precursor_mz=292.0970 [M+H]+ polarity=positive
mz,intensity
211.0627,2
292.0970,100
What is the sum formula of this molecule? C18H13NO3
Molecular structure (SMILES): O=C(O)c1c2c(nc3ccccc13)C(=Cc1ccco1)CC2
Instrument: Orbitrap ID-X
Collision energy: 20% (normalized)
